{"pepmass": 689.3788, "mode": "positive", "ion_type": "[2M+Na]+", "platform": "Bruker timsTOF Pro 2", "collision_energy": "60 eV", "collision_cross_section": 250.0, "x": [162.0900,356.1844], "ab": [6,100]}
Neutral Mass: 333.1940
Formula: C19H27NO4
Fragments: 356.1844 C19H27NNaO4+; 162.0900 C8H13NNaO+
Groups: carboxylic acid; amide; methoxy; benzene ring; piperidine
Smiles: c1(OC)ccc(CCCC(=O)N2CCCCC2CCC(=O)O)cc1
